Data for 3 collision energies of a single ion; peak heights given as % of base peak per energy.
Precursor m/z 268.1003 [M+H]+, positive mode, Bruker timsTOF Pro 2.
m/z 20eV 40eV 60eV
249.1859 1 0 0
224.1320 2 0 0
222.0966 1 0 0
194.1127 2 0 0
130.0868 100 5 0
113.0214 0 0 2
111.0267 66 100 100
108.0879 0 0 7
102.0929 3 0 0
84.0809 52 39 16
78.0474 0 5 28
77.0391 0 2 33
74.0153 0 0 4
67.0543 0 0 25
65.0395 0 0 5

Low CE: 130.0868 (C6H12NO2+) most intense. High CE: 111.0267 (C6H7S+) most intense.
Question: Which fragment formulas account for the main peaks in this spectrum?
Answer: 130.0868 C6H12NO2+, 111.0267 C6H7S+, 84.0809 C5H10N+, 67.0543 C5H7+
Question: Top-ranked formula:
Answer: C13H17NO3S
Question: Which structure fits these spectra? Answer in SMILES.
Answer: Cc1ccc(CC(=O)N(C2CC2)C(C)C(=O)O)s1
Question: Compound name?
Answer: 2-[N-cyclopropyl-2-(5-methylthiophen-2-yl)acetamido]propanoic acid
